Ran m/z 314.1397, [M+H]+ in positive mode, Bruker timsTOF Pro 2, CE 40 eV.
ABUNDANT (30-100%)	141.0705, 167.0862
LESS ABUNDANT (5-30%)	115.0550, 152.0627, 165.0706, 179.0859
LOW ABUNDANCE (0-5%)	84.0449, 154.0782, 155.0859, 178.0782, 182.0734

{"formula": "C18H19NO4", "smiles": "O=C(O)CCC(=O)N1CC(OCc2cccc3ccccc23)C1"}
